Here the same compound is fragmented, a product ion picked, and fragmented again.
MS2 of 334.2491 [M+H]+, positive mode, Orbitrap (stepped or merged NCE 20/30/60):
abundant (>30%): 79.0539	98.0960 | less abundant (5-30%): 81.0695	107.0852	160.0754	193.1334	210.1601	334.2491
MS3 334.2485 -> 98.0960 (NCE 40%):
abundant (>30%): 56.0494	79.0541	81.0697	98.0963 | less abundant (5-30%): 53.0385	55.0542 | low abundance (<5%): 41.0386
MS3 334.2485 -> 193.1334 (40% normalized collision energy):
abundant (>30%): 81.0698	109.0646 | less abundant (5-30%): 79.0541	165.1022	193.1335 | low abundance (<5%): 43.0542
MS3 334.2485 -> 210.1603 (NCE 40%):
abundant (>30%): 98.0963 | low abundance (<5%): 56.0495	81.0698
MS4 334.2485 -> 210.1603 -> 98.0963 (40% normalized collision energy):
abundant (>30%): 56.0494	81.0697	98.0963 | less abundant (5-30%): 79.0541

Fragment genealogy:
C19H32N3O2+ -(C13H20N2O2)-> C6H12N+
C19H32N3O2+ -(C8H15NO)-> C11H17N2O+
C19H32N3O2+ -(C8H12O)-> C11H20N3O+ -(C5H8N2O)-> C6H12N+
1. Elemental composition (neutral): C19H31N3O2
2. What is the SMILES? CC(C)c1noc(C2(NC(=O)CCC3CCCC3)CCCCC2)n1
